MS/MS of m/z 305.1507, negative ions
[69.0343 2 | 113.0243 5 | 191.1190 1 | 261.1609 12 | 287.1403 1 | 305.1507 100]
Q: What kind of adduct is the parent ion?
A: [M-H]-
Q: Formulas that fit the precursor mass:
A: C16H22N2O4 (+0.1 ppm), C9H22N8O2S (-2.2 ppm), C17H18N6 (-4.3 ppm), C17H23FN2S (+4.5 ppm); 11 CHNOPSFCl formulas within 5 ppm
Q: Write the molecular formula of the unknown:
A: C16H22N2O4
Q: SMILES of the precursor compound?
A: O=C(O)CCCC(=O)Nc1ccc(CN2CCOCC2)cc1
Q: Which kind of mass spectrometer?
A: Orbitrap ID-X
Q: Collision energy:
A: NCE 20
